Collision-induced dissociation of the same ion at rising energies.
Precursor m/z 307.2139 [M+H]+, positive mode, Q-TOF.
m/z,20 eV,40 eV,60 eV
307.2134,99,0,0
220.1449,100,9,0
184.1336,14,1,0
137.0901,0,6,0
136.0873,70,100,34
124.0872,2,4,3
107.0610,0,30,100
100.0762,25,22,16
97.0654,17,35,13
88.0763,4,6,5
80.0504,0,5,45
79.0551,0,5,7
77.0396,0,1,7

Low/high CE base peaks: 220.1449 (C12H18N3O+) / 107.0610 (C6H7N2+).
{"fragments": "220.1449 C12H18N3O+, 184.1336 C10H18NO2+, 136.0873 C7H10N3+, 107.0610 C6H7N2+, 100.0762 C5H10NO+, 97.0654 C6H9O+, 80.0504 C5H6N+", "formula": "C16H26N4O2", "smiles": "Cc1cnc(C)c(NCC2(N3CCOCC3)CCCOC2)n1"}
